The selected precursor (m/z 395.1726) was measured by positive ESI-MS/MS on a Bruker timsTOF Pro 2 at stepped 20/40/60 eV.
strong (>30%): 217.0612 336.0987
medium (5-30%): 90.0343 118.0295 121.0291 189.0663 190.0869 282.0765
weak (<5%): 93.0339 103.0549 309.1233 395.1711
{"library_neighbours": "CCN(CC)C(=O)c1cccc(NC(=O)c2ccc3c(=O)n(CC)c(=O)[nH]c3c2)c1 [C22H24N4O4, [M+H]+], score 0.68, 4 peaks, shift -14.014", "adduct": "[M+H]+", "neutral_mass": "394.1641", "formula": "C21H22N4O4", "smiles": "CCCNC(=O)c1ccc(NC(=O)c2cccc(-c3nnc(COC)o3)c2)cc1"}
